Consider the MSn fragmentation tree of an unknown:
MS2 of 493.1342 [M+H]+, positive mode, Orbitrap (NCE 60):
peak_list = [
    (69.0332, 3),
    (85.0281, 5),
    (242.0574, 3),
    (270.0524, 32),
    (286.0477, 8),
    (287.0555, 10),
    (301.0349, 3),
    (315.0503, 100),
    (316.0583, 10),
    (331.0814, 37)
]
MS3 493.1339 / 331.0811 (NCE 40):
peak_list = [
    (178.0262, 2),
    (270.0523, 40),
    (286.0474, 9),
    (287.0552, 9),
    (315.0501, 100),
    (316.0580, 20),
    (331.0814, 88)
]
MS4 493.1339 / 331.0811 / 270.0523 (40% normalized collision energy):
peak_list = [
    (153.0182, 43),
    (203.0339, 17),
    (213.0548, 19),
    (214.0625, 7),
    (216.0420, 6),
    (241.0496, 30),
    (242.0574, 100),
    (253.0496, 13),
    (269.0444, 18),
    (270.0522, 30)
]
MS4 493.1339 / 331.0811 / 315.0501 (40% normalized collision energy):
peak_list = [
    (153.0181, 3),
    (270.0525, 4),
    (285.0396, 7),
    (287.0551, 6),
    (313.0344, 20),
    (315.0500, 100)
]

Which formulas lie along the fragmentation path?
C23H25O12+, minus C6H10O5 gives C17H15O7+, minus C2H5O2 gives C15H10O5+
C23H25O12+, minus C6H10O5 gives C17H15O7+, minus CH4 gives C16H11O7+
1. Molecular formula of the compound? C23H24O12
2. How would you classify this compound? Flavonoid glycosides
3. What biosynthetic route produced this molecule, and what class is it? Shikimates and Phenylpropanoids / Flavonoids / Flavones
4. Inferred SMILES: COc1cc(-c2cc(=O)c3c(OC4OC(CO)C(O)C(O)C4O)cc(O)cc3o2)cc(OC)c1O
5. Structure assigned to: Tricin 5-glucoside
6. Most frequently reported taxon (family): Poaceae
